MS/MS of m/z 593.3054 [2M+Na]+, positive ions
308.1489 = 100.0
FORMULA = C15H19N5O
INSTRUMENT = Bruker timsTOF Pro 2
COLLISION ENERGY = 20 eV
CCS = 259.7
